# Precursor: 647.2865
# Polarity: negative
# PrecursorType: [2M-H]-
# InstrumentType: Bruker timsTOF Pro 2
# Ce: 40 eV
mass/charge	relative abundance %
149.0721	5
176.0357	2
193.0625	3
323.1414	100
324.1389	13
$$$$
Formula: C19H20N2O3
Can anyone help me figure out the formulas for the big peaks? 323.1414 C19H19N2O3-, 149.0721 C8H9N2O-
From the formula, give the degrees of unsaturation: 11
Top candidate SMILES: O=C(NCc1cccc(C(=O)O)c1)NCC1CCc2ccccc21
